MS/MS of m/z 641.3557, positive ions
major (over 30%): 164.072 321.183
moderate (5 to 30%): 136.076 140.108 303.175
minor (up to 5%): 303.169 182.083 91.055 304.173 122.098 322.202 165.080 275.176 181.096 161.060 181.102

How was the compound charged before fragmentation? [2M+H]+. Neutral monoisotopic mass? 320.1736. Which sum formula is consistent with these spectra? C17H24N2O4. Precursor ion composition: C34H49N4O8+. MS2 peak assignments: 321.183 C17H25N2O4+; 164.072 C9H10NO2+; 136.076 C8H10NO+. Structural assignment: C(C)(C)c1cc(C(=O)N2CCCCC2CCC(=O)O)cc(O)n1. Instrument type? Bruker timsTOF Pro 2. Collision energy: 60 eV. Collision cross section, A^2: 245.7.
